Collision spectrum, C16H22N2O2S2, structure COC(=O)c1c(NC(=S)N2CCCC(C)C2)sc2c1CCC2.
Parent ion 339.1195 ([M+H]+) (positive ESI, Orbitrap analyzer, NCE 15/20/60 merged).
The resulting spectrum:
• 55.054/340 "C4H7+"
• 83.085/159 "C6H11+"
• 109.088/55
• 142.068/1000 "C7H12NS+"
• 207.988/71 "C9H6NOS2+"
• 307.093/36 "C15H19N2OS2+"
• 339.120/48 "C16H23N2O2S2+"
